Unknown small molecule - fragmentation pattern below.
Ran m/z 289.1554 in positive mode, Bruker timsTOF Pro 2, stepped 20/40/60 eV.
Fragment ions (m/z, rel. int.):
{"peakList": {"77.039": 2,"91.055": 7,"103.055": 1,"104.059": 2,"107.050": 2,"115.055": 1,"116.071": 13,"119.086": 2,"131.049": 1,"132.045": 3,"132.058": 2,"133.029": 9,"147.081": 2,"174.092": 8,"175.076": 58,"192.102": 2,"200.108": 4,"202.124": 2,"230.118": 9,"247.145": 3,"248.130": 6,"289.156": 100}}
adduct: [M+H]+
neutral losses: C2H2O (ketene) to 247.145
formula: C16H20N2O3
smiles: CC(=O)N1CC(NC(=O)c2ccc3c(c2)CC(C)(C)O3)C1
